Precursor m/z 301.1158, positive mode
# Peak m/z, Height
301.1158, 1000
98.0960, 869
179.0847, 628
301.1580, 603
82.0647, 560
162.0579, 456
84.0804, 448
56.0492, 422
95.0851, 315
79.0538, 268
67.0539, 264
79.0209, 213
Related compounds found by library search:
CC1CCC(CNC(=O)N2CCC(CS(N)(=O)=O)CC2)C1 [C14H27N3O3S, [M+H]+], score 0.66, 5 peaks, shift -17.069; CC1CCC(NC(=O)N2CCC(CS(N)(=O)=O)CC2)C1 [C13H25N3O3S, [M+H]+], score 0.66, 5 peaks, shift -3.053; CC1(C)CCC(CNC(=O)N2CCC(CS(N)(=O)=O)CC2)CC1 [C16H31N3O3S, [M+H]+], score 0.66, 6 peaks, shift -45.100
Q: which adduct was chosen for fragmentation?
[M+H-H2O]+
What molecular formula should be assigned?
C14H17F3N2O3
Which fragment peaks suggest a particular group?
84.0804 = tetrahydropyridinium (piperidine type)
functional_groups:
alcohol; urea; benzene ring; piperidine; trifluoromethyl
Which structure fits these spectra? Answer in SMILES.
CC1(O)CCN(C(=O)Nc2ccc(OC(F)(F)F)cc2)CC1
Instrument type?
Orbitrap ID-X
Collision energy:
NCE 20/30/60 merged
